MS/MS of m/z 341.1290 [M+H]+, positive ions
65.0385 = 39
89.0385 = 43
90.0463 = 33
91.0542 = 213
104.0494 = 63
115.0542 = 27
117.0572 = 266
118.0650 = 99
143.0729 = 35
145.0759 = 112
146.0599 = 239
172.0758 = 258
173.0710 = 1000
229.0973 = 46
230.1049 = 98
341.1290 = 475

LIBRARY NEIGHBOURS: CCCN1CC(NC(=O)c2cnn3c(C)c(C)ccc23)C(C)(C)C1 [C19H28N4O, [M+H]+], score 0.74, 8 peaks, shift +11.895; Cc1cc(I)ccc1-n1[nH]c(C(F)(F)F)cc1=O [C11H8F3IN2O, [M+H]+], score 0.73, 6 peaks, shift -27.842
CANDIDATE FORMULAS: C11H18F6N2O3 (-1.3 ppm), C19H17FN2O3 (-1.8 ppm), C15H26Cl2O4 (+2.7 ppm), C12H22F5O3P (-2.8 ppm); 38 CHNOPSFCl formulas within 5 ppm
FORMULA: C19H17FN2O3
FRAGMENTS: 173.0710 C10H9N2O+, 146.0599 C9H8NO+, 145.0759 C9H9N2+, 117.0572 C8H7N+, 91.0542 C7H7+
SMILES: O(c1ccccc1F)C(C)C(=O)NCc1cncc(-c2ccco2)c1
INSTRUMENT: Orbitrap ID-X, MSn scans merged into one pseudo-MS2
COLLISION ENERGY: merged NCE 20/40/45/60
